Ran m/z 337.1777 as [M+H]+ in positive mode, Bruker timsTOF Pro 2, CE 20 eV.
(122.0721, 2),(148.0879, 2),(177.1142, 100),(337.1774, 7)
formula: C18H20N6O
fragments: 177.1142 C9H13N4+
smiles: c1ccc(-c2noc(CCN3CCN(c4cnccn4)CC3)n2)cc1
